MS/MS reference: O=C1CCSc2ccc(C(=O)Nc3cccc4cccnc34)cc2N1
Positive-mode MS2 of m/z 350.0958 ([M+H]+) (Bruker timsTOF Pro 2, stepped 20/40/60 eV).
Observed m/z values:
    117.0576 = 4 C8H7N+
    122.0061 = 10 C6H4NS+
    122.9901 = 3
    123.0215 = 3
    124.0220 = 4 C6H6NS+
    136.0221 = 6 C7H6NS+
    150.0013 = 3 C7H4NOS+
    150.0374 = 5 C8H8NS+
    151.0204 = 9 C8H7OS+
    152.0181 = 5 C7H6NOS+
    178.0324 = 9 C9H8NOS+
    206.0275 = 100 C10H8NO2S+
    208.0244 = 6
    332.0851 = 11 C19H14N3OS+
    350.0962 = 23 C19H16N3O2S+
CCS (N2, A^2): 186.9
